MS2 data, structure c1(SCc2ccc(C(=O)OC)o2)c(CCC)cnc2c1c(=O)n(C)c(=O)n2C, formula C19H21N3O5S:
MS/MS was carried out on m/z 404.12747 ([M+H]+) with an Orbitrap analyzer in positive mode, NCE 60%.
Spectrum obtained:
(51.02264 6);(68.02526 5);(79.01739 54);(83.04871 20);(111.04360 100);(139.03859 85);(237.05672 3);(264.08017 14)
